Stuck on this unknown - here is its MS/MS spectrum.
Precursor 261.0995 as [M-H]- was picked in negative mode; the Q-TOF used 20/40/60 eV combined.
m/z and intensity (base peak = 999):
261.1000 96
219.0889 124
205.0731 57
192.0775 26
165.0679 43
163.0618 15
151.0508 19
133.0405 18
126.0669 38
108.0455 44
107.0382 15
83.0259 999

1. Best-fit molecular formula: C12H14N4O3
2. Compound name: 4-hydroxy-N,5-dimethyl-N-[(5-methyl-1,2,4-oxadiazol-3-yl)methyl]pyridine-3-carboxamide
3. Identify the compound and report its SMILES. Cc1nc(CN(C)C(=O)c2cncc(C)c2O)no1
